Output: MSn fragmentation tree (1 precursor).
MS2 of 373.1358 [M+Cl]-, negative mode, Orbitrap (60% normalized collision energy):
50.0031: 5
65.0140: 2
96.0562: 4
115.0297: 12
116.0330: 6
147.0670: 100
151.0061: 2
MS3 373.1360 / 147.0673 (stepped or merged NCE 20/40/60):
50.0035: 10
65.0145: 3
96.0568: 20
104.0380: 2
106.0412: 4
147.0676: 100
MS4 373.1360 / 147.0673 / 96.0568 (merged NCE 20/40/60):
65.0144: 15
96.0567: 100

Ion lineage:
C15H20ClF2N6O-, minus C8H13ClF2N2O gives C7H7N4-, minus C3HN gives C4H6N3-
Identify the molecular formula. C15H20F2N6O
What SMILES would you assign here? N(C(=O)Nc1ccnc2cc(C)nn12)C1CCN(CC(F)F)CC1
Identity: 1-[1-(2,2-difluoroethyl)piperidin-4-yl]-3-{2-methylpyrazolo[1,5-a]pyrimidin-7-yl}urea
